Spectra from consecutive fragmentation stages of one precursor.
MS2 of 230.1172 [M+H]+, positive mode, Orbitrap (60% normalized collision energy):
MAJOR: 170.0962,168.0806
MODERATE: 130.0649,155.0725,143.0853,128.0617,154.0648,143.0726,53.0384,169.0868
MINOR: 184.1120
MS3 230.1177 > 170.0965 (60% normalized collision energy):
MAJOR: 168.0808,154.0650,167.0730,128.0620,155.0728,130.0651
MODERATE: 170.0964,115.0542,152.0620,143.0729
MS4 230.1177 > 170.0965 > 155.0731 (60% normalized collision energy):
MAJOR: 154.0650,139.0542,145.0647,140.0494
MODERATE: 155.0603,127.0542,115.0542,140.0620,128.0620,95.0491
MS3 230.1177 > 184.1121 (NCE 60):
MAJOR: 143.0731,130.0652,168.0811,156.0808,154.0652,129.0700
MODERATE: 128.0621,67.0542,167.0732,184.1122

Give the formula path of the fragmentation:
C14H16NO2+ -(C2H4O2)-> C12H12N+ -(CH3)-> C11H9N+
C14H16NO2+ -(CH2O2)-> C13H14N+
formula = C14H15NO2
smiles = C1CCc2c([nH]c3ccccc23)C1CC(=O)O
